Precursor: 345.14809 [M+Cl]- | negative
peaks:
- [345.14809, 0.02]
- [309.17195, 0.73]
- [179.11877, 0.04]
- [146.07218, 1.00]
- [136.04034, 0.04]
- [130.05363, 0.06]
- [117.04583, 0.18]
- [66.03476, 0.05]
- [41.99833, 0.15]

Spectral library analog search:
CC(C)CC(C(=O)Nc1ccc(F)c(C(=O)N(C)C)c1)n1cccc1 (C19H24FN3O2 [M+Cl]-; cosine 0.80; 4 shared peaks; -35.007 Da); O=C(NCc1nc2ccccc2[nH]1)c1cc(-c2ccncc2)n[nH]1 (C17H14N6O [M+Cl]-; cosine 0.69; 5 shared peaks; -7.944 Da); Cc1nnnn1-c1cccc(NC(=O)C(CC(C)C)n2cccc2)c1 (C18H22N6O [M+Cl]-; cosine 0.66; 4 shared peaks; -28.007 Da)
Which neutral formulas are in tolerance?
C14H27FO6 (-1.5 ppm), C17H26O5 (+2.1 ppm), C18H22N4O (-2.2 ppm), C15H31FOS2 (-4.3 ppm), C12H27ClN4O3 (+4.9 ppm); 12 CHNOPSFCl formulas within 5 ppm
State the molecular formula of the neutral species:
C18H22N4O
What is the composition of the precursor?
C18H22ClN4O-
Main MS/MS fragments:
309.17195 C18H21N4O-; 179.11877 C10H15N2O-; 146.07218 C8H8N3-; 130.05363 C8H6N2-; 117.04583 C7H5N2-; 66.03476 C4H4N-; 41.99833 CNO-
Which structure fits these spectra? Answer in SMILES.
[nH]1c(CNC(=O)C(CC(C)C)n2cccc2)nc2ccccc12
Substance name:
N-(1H-benzimidazol-2-ylmethyl)-4-methyl-2-(1H-pyrrol-1-yl)pentanamide
Instrument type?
Orbitrap ID-X, MSn scans merged into one pseudo-MS2
Which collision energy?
merged NCE 15/20/40/60
